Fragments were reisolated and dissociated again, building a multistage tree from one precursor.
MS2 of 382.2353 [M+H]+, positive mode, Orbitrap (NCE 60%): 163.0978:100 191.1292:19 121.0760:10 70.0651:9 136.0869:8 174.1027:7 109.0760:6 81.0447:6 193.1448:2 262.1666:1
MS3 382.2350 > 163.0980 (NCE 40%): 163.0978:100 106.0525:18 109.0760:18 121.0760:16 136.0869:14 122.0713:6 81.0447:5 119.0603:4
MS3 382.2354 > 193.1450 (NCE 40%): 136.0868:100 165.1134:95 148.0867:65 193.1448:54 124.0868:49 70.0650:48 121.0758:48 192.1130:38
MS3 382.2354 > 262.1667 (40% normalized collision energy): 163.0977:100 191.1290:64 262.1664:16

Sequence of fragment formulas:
C20H28N7O+ -(C12H17N3O)-> C8H11N4+
C20H28N7O+ -(C10H11N3O)-> C10H17N4+
C20H28N7O+ -(C7H8N2)-> C13H20N5O+
Q: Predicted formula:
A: C20H27N7O
Q: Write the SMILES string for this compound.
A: Cc1nc(C(=O)N2CCn3nc(C4CC4)cc3C2)nc(N2CCC(N)C2)c1C
